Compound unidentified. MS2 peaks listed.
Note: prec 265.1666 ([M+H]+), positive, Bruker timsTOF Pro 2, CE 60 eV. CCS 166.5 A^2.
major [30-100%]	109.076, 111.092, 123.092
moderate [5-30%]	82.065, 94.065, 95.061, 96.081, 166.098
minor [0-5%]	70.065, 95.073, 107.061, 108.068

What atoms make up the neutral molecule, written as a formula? C13H20N4O2. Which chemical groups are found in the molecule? urea; pyrazole. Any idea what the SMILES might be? Cc1nn(C)c(C)c1CNC(=O)NC1C2COCC21. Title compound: 3-[(1R,5S,6R)-3-oxabicyclo[3.1.0]hexan-6-yl]-1-[(1,3,5-trimethyl-1H-pyrazol-4-yl)methyl]urea.
